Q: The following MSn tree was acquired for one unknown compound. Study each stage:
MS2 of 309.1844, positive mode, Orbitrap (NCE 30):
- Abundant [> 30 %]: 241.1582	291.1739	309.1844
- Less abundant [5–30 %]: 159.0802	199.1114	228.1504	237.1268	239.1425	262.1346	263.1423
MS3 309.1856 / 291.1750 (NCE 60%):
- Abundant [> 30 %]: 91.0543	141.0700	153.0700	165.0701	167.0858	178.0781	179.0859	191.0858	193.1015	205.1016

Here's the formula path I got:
C21H25O2+, minus H2O gives C21H23O+
adduct	[M+H]+
formula	C21H24O2
smiles	C#CC1(O)CCC2C3CCC4=CC(=O)CCC4=C3C=CC21CC
name	Gestrinone
